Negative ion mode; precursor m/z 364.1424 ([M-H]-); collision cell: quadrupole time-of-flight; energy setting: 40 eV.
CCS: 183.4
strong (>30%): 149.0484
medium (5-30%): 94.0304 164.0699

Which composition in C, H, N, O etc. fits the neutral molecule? C19H19N5O3. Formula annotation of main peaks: 164.0699 C9H10NO2-, 149.0484 C6H5N4O-, 94.0304 C5H4NO-. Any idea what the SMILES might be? COc1ccc2c(c1)N(C(=O)C(C)n1nnc(-c3ccccc3)n1)CCO2.
